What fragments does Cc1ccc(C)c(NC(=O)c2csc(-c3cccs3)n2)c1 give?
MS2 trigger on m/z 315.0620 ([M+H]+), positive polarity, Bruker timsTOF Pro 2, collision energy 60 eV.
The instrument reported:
data = {77.0389: (5, "C6H5+"), 79.0545: 3, 94.9954: 4, 103.0549: (2, "C8H7+"), 108.9988: 3, 122.0066: 100, 124.0030: 5, 134.0067: 5, 138.9679: 4, 165.9786: (10, "C7H4NS2+"), 193.9731: (5, "C8H4NOS2+")}
